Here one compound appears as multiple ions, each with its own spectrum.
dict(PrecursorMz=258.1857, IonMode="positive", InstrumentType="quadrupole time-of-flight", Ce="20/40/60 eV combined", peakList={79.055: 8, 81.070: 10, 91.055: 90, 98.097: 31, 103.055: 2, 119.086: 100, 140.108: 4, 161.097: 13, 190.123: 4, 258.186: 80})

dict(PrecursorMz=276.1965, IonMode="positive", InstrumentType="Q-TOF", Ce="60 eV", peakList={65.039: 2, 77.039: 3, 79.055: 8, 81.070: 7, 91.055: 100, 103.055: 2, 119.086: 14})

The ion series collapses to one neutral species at 275.1890 from 258.1857 as [M+H-H2O]+, 275.1892 from 276.1965 as [M+H]+.
Question: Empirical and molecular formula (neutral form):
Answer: C17H25NO2
Question: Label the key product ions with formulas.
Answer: from the [M+H]+ precursor, 119.086 C9H11+; 81.070 C6H9+; 79.055 C6H7+; 77.039 C6H5+
Question: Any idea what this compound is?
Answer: N-{[(1R,2S)-2-hydroxycyclopentyl]methyl}-3-methyl-3-phenylbutanamide
Question: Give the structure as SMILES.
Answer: CC(C)(CC(=O)NCC1CCCC1O)c1ccccc1
